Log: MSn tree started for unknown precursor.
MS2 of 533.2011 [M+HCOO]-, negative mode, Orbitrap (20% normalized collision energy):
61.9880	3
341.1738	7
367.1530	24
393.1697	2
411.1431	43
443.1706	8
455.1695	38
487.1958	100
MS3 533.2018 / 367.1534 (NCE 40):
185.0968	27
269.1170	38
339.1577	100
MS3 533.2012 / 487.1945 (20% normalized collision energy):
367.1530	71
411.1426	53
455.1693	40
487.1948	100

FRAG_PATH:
C27H33O11-, minus C5H10O6 gives C22H23O5-
C27H33O11-, minus CH2O2 gives C26H31O9-
- Which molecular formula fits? C26H32O9
- Report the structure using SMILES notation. C=C1CC2C3(C)C(=C(O)C(=O)C2(C)C2(C(=O)OC)C(=O)C(C)OC(=O)C12C)C(C)(C)C(=O)CC3O
